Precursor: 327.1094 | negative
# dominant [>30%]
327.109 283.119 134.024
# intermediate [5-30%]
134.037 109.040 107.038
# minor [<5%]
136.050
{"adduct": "[M-H]-", "neutral_mass": "328.1172", "formula": "C16H16N4O4", "smiles": "O=C(Nc1ccc(O)c(C(=O)O)c1)c1ccc(N2CCCC2)nn1", "instrument": "Bruker timsTOF Pro 2", "collision_energy": "20/40/60 eV combined", "ccs": "190.0"}
